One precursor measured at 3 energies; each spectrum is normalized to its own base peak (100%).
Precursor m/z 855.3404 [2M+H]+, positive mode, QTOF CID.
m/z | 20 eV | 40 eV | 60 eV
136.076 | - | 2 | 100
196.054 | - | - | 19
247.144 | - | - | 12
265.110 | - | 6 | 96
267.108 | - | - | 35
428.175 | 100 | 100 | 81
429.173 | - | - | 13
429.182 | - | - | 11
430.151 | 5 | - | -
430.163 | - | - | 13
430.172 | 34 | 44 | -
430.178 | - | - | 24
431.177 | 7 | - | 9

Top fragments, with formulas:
265.110 C14H18ClN2O+, 196.054 C10H11ClNO+, 136.076 C8H10NO+
Formula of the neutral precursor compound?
C23H26ClN3O3
In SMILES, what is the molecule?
COc1ccccc1N1CCC(N2CCCN(C(=O)c3ccc(Cl)cc3)CC2)C1=O
Compound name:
3-[4-(4-chlorobenzoyl)-1,4-diazepan-1-yl]-1-(2-methoxyphenyl)pyrrolidin-2-one
